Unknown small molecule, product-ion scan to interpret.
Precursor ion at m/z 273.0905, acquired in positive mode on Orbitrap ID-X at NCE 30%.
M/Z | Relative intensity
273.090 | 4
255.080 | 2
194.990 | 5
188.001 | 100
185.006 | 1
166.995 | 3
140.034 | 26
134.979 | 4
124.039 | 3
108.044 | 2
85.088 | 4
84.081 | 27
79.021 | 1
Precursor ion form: [M+H]+
What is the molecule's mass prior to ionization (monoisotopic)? 272.0831
Which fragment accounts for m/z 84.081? C5H10N+
What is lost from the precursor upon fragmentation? C5H11N (piperidine) to 188.001
Which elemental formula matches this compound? C11H16N2O4S
Determine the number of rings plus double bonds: 5
What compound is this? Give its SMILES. Cn1cc(S(=O)(=O)N2CCCCC2)cc1C(=O)O
Identity: 1-methyl-4-(piperidine-1-sulfonyl)-1H-pyrrole-2-carboxylic acid
